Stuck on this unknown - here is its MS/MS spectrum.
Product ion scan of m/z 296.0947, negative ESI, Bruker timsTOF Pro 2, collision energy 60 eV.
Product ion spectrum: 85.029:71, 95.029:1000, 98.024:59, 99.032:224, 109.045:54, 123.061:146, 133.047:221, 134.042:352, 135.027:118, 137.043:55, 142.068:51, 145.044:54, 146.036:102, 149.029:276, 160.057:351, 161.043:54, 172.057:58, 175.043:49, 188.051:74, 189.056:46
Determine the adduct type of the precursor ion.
[M-H]-
Anyone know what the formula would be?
C14H16FNO5
Present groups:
carboxylic acid; amide; benzene ring; aryl fluoride
Please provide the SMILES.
O=C(O)CN(Cc1ccc(F)cc1)C(=O)C1COCCO1
